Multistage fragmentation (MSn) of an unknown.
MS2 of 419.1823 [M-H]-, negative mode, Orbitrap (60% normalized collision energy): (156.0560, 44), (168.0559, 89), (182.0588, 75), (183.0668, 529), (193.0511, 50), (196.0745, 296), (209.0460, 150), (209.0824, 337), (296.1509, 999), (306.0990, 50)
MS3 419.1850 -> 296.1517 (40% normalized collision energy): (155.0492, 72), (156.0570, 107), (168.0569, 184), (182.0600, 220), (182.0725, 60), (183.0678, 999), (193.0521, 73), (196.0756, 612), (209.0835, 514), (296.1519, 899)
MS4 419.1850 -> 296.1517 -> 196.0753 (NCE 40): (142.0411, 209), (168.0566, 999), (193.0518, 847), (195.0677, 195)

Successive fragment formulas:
C22H23N6O3- -(C6H5NO2)-> C16H18N5O- -(C5H10NO)-> C11H8N4-
formula: C22H24N6O3
smiles: Nc1c(C(=O)NCc2ccco2)c2nc3ccccc3nc2n1CCN1CCOCC1
